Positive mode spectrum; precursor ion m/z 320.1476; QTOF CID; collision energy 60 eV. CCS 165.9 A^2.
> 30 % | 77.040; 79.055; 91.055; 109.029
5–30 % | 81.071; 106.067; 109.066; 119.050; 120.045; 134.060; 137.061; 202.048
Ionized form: [M+H]+
Top-ranked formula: C15H20F3NO3
Identify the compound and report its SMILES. CC(C)c1ccoc1C(=O)N(CC(F)(F)F)C1CCCOC1
